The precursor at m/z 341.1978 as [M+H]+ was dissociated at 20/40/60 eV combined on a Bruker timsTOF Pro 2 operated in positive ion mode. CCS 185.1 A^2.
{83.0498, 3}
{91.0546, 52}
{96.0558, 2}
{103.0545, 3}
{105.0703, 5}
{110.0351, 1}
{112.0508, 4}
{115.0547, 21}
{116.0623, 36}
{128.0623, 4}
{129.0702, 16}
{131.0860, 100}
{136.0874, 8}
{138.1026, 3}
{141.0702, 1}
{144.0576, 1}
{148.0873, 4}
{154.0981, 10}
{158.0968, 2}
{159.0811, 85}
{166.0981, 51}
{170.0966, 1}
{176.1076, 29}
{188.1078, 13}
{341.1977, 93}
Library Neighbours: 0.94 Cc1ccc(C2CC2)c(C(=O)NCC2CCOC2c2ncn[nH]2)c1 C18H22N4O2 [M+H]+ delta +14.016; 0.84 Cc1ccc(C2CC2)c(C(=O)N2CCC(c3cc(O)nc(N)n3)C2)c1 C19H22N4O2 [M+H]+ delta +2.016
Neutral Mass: 340.1899
Formula: C19H24N4O2
Fragments: 159.0811 C11H11O+, 131.0860 C10H11+, 91.0546 C7H7+
Name: 2-cyclopropyl-5-methyl-N-{[(2S,3S)-2-(5-methyl-4H-1,2,4-triazol-3-yl)oxolan-3-yl]methyl}benzamide
Smiles: Cc1ccc(C2CC2)c(C(=O)NCC2CCOC2c2nnc(C)[nH]2)c1
